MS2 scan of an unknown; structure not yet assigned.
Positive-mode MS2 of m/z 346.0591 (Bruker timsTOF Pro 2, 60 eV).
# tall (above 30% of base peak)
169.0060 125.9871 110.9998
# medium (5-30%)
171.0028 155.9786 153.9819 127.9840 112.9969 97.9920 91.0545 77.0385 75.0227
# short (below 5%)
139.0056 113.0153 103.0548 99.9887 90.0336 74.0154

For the [M+H]+ case the neutral comes to 346.0591 - 1.0073 = 345.0518 Da.
The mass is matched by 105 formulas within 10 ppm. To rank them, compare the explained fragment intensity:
C11H9F2N5O6 -0.8 ppm, 100%
C15H12N3O5P +1.1 ppm, 100%
C16H12ClN3O4 +0.6 ppm, 98%
Spectrum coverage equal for C16H12ClN3O4 and C11H9F2N5O6. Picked C16H12ClN3O4, +0.6 ppm, RDBE 12.
Peak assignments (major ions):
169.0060 C8H6ClO2+, loss of C8H7N3O2
110.9998 C6H4Cl+, loss of C10H9N3O4
91.0545 C7H7+, loss of C9H6ClN3O4
77.0385 C6H5+, loss of C10H8ClN3O4; phenyl
75.0227 C6H3+, loss of C10H10ClN3O4
Give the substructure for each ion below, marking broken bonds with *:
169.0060 *C(=O)c1cc(Cl)ccc1OC
110.9998 *c1ccc(Cl)cc1*
77.0385 *c1cccc(*)c1
75.0227 *c1cccc(*)c1
Identified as COc1ccc(Cl)cc1C(=O)Nc1cccc(-c2noc(=O)[nH]2)c1 (molecular formula C16H12ClN3O4).
